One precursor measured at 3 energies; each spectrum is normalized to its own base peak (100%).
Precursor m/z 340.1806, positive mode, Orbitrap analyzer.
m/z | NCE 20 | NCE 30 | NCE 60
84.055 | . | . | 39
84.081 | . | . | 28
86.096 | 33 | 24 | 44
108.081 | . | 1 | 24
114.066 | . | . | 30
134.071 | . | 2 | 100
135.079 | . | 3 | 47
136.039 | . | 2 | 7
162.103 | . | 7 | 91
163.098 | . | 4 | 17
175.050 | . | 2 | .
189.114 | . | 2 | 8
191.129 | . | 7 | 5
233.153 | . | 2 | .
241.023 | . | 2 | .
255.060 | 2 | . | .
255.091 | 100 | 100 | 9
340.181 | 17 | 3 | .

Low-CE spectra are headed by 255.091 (C10H15N4O2S+); high-CE spectra are headed by 134.071 (C7H8N3+).
1. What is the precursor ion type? [M+H]+
2. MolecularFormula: C15H25N5O2S
3. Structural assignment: Cc1nc(C2CN(S(=O)(=O)N3CCCCC3)CC2C2CC2)n[nH]1
